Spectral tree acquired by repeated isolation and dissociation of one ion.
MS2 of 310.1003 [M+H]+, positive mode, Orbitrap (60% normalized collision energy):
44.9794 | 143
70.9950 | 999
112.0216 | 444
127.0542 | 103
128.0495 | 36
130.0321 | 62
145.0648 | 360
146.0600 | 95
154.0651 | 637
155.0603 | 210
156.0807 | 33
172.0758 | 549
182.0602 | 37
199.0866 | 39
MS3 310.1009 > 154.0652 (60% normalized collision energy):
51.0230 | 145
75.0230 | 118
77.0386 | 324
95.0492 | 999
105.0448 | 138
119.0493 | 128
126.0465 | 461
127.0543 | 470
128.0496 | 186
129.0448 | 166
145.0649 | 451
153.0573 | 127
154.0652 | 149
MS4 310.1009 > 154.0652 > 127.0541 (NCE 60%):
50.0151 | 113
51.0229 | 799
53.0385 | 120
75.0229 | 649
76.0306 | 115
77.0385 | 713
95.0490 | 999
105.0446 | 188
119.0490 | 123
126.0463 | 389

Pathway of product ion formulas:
C17H16N3OS+ -(C6H8N2OS)-> C11H8N+ -(CHN)-> C10H7+
Q: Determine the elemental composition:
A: C17H15N3OS
Q: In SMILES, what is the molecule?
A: Cc1nc(CNC(=O)c2cncc(-c3ccccc3)c2)cs1
